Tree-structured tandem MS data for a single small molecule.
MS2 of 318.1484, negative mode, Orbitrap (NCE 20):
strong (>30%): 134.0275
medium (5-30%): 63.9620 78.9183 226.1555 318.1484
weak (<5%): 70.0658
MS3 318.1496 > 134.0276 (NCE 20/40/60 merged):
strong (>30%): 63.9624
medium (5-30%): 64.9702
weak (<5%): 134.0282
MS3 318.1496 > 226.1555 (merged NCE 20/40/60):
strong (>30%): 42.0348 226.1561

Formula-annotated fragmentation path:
C13H24N3O4S- -(C9H16N2O2)-> C4H8NO2S-
C13H24N3O4S- -(C2H4O2S)-> C11H20N3O2-
{"adduct": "[M-H]-", "formula": "C13H25N3O4S", "smiles": "C1CS(=O)(=O)CCN1C(=O)NCCN1CCOCC1(C)C"}
